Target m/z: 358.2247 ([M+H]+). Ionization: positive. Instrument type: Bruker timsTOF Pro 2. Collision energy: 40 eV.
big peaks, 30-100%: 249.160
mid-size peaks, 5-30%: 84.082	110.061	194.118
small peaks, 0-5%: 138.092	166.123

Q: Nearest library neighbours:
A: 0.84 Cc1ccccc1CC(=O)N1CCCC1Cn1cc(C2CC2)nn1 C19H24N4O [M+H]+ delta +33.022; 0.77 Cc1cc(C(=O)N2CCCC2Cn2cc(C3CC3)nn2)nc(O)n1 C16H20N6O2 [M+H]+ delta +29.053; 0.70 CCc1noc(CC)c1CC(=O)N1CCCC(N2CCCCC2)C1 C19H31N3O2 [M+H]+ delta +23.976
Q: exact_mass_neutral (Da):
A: 357.2165
Q: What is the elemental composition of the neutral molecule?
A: C19H27N5O2
Q: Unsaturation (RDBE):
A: 9
Q: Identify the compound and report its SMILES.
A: CCc1noc(CC)c1CC(=O)N1CCCC1Cn1cc(C2CC2)nn1
